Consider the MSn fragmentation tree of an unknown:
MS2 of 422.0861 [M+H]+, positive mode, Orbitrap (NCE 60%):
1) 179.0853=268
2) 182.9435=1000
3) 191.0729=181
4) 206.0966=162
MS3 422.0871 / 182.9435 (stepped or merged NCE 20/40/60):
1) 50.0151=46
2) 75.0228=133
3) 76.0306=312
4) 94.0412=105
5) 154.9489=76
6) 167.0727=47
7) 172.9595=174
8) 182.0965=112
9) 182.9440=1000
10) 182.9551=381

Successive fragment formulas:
C22H21BrN3O+, minus C15H17N3 gives C7H4BrO+
From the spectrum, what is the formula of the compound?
C22H20BrN3O
What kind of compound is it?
Organoheterocyclic compounds > Dihydroisoquinolines
Can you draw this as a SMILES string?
C1c2c(ccc3ccccc23)C(NNC(=O)c2ccc(Br)cc2)=NC1(C)C
